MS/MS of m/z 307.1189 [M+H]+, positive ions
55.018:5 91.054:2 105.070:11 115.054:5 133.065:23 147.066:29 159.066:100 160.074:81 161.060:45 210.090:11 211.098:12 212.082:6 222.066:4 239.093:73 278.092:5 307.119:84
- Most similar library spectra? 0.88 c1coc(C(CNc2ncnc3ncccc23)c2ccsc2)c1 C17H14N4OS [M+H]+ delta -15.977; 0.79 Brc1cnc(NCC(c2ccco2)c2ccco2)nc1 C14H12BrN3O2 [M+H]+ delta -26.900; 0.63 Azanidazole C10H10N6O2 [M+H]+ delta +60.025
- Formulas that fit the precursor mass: C17H14N4O2 (-0.2 ppm), C8H16FN8O2P (-0.5 ppm), C11H21F3O4S (+1.2 ppm); 25 CHNOPSFCl formulas within 5 ppm
- State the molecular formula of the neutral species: C17H14N4O2
- Ion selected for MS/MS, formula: C17H15N4O2+
- Determine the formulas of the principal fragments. 239.093 C13H11N4O+; 161.060 C10H9O2+; 160.074 C8H8N4+; 159.066 C8H7N4+; 147.066 C7H7N4+
- Can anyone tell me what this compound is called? N-[2,2-Bis(furan-2-yl)ethyl]pyrido[3,4-d]pyrimidin-4-amine
- Molecular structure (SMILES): c1coc(C(CNc2ncnc3cnccc23)c2ccco2)c1
- Instrument: Orbitrap ID-X
- CE: NCE 30
